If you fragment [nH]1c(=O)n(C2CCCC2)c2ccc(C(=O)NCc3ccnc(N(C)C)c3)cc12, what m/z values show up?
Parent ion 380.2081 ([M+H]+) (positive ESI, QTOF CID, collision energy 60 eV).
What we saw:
# dominant (>30%)
133.0404; 161.0353
# intermediate (5-30%)
105.0454; 106.0658; 120.0687; 123.0924; 135.0922; 136.0875; 136.1001; 150.1033; 151.1107; 152.1185
CCS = 207.8
